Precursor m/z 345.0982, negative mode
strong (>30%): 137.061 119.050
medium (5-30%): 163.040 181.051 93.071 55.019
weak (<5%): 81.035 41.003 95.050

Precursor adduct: [M-H]-
Which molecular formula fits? C18H18O7
Determine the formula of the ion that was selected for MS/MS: C18H17O7-
Exercise: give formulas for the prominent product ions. 181.051 C9H9O4-; 163.040 C9H7O3-; 137.061 C8H9O2-; 119.050 C8H7O-; 93.071 C7H9-
Substructures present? carboxylic acid; ester; phenol; benzene ring
Candidate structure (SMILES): Cc1c(O)c(C(=O)O)cc(C)c1OC(=O)c1cc(C)c(O)c(C)c1O
Which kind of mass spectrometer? Orbitrap ID-X
CE: 60% (normalized)
